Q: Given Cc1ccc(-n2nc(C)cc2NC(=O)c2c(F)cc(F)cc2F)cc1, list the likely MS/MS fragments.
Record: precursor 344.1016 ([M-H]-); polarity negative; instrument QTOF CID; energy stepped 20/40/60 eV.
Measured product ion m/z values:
| peak_mz | relative abundance | Ion |
| :-: | :-: | :-: |
| 90.998 | 0.08 | C6F- |
| 111.005 | 0.68 | C6HF2- |
| 131.012 | 1.00 | C6H2F3- |
| 344.101 | 0.09 | C18H13F3N3O- |
Collision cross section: 181.0
